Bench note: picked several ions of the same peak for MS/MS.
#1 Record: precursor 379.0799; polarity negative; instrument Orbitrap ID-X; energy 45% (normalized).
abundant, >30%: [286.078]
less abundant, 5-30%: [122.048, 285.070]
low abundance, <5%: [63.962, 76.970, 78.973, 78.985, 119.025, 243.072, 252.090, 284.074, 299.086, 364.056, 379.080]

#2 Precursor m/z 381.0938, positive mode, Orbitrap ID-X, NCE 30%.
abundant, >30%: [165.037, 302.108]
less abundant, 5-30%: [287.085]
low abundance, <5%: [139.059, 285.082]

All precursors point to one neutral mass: 380.0872 from 379.0799 as [M-H]-, 380.0865 from 381.0938 as [M+H]+.
formula: C17H20N2O4S2
fragments: from the [M-H]- precursor, 364.056 C16H16N2O4S2-, 286.078 C15H14N2O2S-, 285.070 C15H13N2O2S-, 78.973 HNO2S-
smiles: COc1ccc(NC(=O)c2csc3c2CCCC3)cc1NS(C)(=O)=O
